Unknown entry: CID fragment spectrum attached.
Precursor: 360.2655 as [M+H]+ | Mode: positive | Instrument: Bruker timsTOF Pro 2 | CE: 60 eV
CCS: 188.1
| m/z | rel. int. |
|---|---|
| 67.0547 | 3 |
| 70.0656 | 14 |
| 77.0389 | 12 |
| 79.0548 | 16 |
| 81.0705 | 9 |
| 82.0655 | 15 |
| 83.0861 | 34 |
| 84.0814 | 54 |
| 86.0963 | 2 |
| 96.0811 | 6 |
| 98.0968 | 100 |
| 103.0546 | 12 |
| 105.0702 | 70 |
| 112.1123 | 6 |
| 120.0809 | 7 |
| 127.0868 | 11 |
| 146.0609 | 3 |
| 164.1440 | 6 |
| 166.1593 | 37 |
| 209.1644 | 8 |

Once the [M+H]+ adduct is accounted for, M = 360.2655 - 1.0073 = 359.2582 Da.
The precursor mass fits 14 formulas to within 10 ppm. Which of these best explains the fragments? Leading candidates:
C14H33N9S +0.7 ppm, 94%
C21H33N3O2 +2.6 ppm, 100%
C14H30FN9O +6.9 ppm, 96%
C26H33N -8.6 ppm, 95%
Scoring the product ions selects C21H33N3O2 (mass error +2.6 ppm, RDBE 7).
Top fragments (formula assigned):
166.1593 C11H20N+, loss of C10H14N2O2
105.0702 C8H9+, loss of C13H25N3O2
98.0968 C6H12N+, loss of C15H22N2O2
84.0814 C5H10N+, loss of C16H24N2O2; tetrahydropyridinium (piperidine type)
83.0861 C6H11+, loss of C15H23N3O2
For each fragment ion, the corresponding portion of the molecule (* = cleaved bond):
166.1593 *C1CCN(CC2CCCC2)CC1
105.0702 *Cc1cccc(C*)c1
84.0814 *C1CCN(*)CC1
83.0861 *CC1CCCC1
We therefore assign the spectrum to COCc1cccc(CNC(=O)NC2CCN(CC3CCCC3)CC2)c1, a compound of formula C21H33N3O2.
